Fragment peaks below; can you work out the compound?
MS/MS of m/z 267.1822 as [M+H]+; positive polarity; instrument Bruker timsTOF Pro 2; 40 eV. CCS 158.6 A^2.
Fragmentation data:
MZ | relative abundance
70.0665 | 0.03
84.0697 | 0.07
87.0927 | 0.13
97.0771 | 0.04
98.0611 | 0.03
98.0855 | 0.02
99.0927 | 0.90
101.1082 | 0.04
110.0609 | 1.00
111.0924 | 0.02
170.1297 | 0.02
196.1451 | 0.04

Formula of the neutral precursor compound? C13H22N4O2
Structural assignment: CNCC(=O)N1CCN(Cc2nc(C)c(C)o2)CC1
Identified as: 1-{4-[(4,5-dimethyl-1,3-oxazol-2-yl)methyl]piperazin-1-yl}-2-(methylamino)ethan-1-one
